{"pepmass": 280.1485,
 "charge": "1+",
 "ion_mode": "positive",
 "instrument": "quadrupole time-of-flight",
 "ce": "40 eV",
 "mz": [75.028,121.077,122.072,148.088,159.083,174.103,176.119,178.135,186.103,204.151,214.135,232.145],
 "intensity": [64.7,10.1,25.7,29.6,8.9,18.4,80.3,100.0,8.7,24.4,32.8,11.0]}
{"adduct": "[M+H]+", "formula": "C14H21N3OS", "groups": "amide, aniline nitrogen, thioether, pyridine, piperidine", "smiles": "S(C)C(C)C(=O)Nc1cccnc1N1CCCCC1", "name": "2-(methylsulfanyl)-N-[2-(piperidin-1-yl)pyridin-3-yl]propanamide"}
